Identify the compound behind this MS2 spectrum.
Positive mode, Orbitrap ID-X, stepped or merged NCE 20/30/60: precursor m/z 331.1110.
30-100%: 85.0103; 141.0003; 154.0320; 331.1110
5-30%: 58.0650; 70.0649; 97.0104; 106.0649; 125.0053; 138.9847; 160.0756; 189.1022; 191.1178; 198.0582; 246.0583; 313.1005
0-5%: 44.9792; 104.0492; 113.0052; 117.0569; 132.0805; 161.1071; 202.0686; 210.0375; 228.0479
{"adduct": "[M+H]+", "neutral_mass": "330.1038", "fragments": "198.0582 C9H12NO2S+; 160.0756 C10H10NO+; 154.0320 C7H8NOS+; 141.0003 C6H5O2S+; 85.0103 C4H5S+", "formula": "C17H18N2O3S", "smiles": "CN(Cc1ccsc1C(=O)O)C1CCN(c2ccccc2)C1=O", "name": "3-{[methyl(2-oxo-1-phenylpyrrolidin-3-yl)amino]methyl}thiophene-2-carboxylic acid"}
